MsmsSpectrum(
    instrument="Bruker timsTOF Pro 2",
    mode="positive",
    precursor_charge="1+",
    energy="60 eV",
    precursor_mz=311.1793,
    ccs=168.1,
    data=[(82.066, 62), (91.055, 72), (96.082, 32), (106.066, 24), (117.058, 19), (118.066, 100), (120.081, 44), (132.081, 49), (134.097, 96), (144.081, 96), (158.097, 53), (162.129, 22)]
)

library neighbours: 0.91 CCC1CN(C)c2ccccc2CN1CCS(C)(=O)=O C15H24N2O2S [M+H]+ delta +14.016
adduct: [M+H]+
neutral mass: 310.1715
candidate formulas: C16H26N2O2S (+1.7 ppm), C11H27ClN6S (+4.4 ppm), C12H26N2O7 (-6.4 ppm), C14H25F3N2S (+9.6 ppm); 26 CHNOPSFCl formulas within 10 ppm
formula: C16H26N2O2S
fragments: 144.081 C10H10N+; 134.097 C9H12N+; 118.066 C8H8N+
smiles: CCC1CN(C)c2ccccc2CN1CCS(=O)(=O)CC
